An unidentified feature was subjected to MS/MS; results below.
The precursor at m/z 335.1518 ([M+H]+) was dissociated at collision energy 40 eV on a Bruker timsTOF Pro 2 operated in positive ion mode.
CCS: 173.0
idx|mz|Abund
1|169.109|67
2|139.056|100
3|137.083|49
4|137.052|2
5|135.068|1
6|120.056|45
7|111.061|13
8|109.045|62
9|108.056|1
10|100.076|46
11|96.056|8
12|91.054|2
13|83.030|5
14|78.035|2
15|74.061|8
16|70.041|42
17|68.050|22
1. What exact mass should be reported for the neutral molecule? 334.1441
2. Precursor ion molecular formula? C16H20FN4O3+
3. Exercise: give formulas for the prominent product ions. 139.056 C8H8FO+, 109.045 C7H6F+, 100.076 C5H10NO+
4. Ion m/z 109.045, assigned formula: C7H6F+
5. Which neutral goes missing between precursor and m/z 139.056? C8H12N4O2
6. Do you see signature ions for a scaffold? 109.045 = fluorobenzyl, 91.054 = benzyl/tropylium
7. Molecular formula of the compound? C16H19FN4O3
8. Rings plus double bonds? 9
9. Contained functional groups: amide; methoxy; benzene ring; pyrrolidine; aryl fluoride
10. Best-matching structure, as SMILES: COc1ccc(F)cc1CC(=O)N1CC(OC)CC1c1ncn[nH]1
